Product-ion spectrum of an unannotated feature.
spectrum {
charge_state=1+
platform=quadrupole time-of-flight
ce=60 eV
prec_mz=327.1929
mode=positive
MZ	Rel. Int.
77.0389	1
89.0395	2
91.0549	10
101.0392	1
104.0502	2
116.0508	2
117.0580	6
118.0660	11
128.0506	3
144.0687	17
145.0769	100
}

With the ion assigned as [M+H]+, the free molecule has mass 327.1929 - 1.0073 = 326.1856.
Accurate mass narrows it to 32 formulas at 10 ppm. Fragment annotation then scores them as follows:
C17H22N6O +0.4 ppm, 100%
C14H23FN6O2 -3.2 ppm, 98%
C15H27N4O2P -4.7 ppm, 98%
Best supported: C17H22N6O, mass error +0.4 ppm, RDBE 10.
Candidate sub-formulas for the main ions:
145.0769 C9H9N2+, loss of C8H14N4O
144.0687 C9H8N2+, loss of C8H15N4O
128.0506 C9H6N+, loss of C8H17N5O
91.0549 C7H7+, loss of C10H16N6O; benzyl/tropylium
Explained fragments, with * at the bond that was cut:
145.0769 *Cc1ccc2c(c1)ncn2C
144.0687 *Cc1ccc2c(c1)ncn2C
The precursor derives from 5-{[(3S,4S)-3-methoxy-4-(1-methyl-1H-1,2,3-triazol-4-yl)pyrrolidin-1-yl]methyl}-1-methyl-1H-1,3-benzodiazole (C17H22N6O), SMILES COC1CN(Cc2ccc3c(c2)ncn3C)CC1c1cn(C)nn1.
